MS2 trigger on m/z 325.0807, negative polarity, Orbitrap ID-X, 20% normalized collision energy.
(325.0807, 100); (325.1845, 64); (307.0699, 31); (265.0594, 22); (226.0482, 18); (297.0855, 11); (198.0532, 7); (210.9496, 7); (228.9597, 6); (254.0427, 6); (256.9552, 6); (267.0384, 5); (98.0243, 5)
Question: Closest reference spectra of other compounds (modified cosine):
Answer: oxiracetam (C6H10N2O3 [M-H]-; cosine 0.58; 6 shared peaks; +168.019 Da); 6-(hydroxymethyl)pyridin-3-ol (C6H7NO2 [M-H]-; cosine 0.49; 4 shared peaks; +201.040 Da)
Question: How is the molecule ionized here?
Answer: [M-H]-
Question: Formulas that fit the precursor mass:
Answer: C15H13F3N2O3 (+0.5 ppm), C18H15FN2OS (-2.9 ppm), C12H20ClF5S (-4.5 ppm); 41 CHNOPSFCl formulas within 5 ppm
Question: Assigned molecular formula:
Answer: C15H13F3N2O3
Question: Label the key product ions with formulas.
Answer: 307.0699 C15H10F3N2O2-, 297.0855 C14H12F3N2O2-, 267.0384 C12H6F3N2O2-, 265.0594 C13H8F3N2O-, 198.0532 C10H7F3N-, 98.0243 C4H4NO2-
Question: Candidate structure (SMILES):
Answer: CC1(O)CN(C(=O)c2cc3ccc(C(F)(F)F)cc3[nH]c2=O)C1
